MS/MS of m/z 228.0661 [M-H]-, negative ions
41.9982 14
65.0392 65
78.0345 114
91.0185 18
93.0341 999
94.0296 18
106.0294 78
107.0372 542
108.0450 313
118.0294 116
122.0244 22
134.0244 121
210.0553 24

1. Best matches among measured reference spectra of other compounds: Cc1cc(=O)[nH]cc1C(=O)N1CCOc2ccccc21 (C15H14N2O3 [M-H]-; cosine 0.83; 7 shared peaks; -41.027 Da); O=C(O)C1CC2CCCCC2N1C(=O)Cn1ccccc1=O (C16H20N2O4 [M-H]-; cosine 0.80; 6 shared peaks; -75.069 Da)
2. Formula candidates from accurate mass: C11H13F2NS (-1.3 ppm), C7H12N5O2P (+2.2 ppm), C13H11NO3 (-2.3 ppm), C8H11F4NO2 (+3.4 ppm); 7 CHNOPSFCl formulas within 5 ppm
3. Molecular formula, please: C13H11NO3
4. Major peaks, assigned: 134.0244 C7H4NO2-, 118.0294 C7H4NO-, 108.0450 C6H6NO-, 107.0372 C6H5NO-, 106.0294 C6H4NO-, 93.0341 C6H5O-, 78.0345 C5H4N-, 65.0392 C5H5-
5. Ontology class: Benzene and substituted derivatives / Anilides
6. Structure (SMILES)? O=C(Nc1ccc(O)cc1)c1ccccc1O
7. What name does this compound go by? osalmid
8. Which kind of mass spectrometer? Orbitrap ID-X
9. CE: NCE 60%
